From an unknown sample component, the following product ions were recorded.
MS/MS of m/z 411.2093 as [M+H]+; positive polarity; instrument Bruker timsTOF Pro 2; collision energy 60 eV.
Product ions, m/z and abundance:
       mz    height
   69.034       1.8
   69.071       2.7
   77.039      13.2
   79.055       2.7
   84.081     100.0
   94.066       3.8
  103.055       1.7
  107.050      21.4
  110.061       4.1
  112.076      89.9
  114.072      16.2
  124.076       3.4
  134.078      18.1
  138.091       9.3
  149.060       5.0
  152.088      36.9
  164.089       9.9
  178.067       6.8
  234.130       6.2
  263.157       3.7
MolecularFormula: C21H28F2N2O4. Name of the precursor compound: 1-{3-[4-(difluoromethyl)-4-hydroxypiperidine-1-carbonyl]piperidin-1-yl}-3-phenoxypropan-1-one. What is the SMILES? O=C(CCOc1ccccc1)N1CCCC(C(=O)N2CCC(O)(C(F)F)CC2)C1.
